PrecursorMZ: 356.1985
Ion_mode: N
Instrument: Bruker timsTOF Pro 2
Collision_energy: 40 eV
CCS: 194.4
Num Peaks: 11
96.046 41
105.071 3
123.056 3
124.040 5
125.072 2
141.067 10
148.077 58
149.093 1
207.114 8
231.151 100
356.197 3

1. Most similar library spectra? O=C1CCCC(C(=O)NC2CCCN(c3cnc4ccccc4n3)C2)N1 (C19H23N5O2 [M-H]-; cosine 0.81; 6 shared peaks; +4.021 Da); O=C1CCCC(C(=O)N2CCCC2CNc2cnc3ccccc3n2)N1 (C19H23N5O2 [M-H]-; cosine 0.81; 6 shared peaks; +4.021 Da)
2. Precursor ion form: [M-H]-
3. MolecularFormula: C20H27N3O3
4. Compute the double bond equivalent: 9
5. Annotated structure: CCc1ccc(C(=O)NC2CCCN(C(=O)C3CCCC(=O)N3)C2)cc1
